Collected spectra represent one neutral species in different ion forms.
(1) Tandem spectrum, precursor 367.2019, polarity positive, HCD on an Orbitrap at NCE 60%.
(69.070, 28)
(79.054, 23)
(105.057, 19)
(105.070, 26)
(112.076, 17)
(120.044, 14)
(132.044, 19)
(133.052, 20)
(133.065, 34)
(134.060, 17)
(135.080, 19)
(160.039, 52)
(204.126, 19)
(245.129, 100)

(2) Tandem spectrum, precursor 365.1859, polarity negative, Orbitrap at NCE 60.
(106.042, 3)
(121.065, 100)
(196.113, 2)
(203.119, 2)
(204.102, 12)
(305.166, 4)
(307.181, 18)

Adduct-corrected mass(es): 366.1946 from 367.2019 as [M+H]+; 366.1932 from 365.1859 as [M-H]-.
formula	C22H26N2O3
fragments	from the [M-H]- precursor, 307.181 C20H23N2O-, 305.166 C20H21N2O-, 121.065 C8H9O-, 106.042 C7H6O-
smiles	C1CCCN(C(=O)c2cccc(NC(=O)COc3cccc(CC)c3)c2)C1
